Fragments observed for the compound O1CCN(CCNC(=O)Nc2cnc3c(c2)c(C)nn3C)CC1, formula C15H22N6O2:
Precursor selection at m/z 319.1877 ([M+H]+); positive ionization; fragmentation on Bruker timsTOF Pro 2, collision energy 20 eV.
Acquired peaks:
BEGIN PEAKS
319.1881   100;
232.1198   91;
131.1185   76;
189.0777   34;
114.0917   22;
157.0978   16;
163.0977   2
END PEAKS
